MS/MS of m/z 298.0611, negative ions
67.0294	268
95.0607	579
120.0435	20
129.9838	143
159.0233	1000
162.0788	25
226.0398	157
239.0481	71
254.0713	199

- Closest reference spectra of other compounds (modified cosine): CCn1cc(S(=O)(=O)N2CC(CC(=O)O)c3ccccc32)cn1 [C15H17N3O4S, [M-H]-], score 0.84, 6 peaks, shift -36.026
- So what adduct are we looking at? [M-H]-
- Which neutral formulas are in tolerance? C10H13N5O4S (-1.5 ppm), C9H17NO8S (+3.0 ppm), C18H9N3O2 (-3.7 ppm), C14H5N9 (+5.3 ppm), C13H12F3N3S (-6.8 ppm); 48 CHNOPSFCl formulas within 10 ppm
- Neutral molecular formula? C10H13N5O4S
- Note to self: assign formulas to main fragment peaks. 254.0713 C9H12N5O2S-, 226.0398 C7H8N5O2S-, 159.0233 C5H7N2O2S-, 95.0607 C5H7N2-, 67.0294 C3H3N2-
- Which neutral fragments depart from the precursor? CO2 (carbon dioxide) to 254.0713
- Canonical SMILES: CCn1nccc1S(=O)(=O)Nc1cnn(C)c1C(=O)O
- Which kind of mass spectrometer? Bruker timsTOF Pro 2
- Which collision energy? 40 eV
- Collision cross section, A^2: 168.2
